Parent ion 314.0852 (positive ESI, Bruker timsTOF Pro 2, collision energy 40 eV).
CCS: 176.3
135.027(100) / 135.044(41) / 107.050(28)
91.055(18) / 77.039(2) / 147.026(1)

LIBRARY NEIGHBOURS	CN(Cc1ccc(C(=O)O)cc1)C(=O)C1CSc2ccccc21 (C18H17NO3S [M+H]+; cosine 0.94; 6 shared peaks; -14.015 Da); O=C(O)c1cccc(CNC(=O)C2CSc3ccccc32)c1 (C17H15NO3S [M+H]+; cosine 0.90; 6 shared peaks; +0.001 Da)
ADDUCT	[M+H]+
FORMULA	C17H15NO3S
FRAGMENTS	135.044 C8H7O2+, 135.027 C8H7S+, 107.050 C7H7O+, 91.055 C7H7+
DIAGNOSTIC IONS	91.055 = benzyl/tropylium, 77.039 = phenyl
SMILES	O=C(O)c1ccc(CNC(=O)C2CSc3ccccc32)cc1
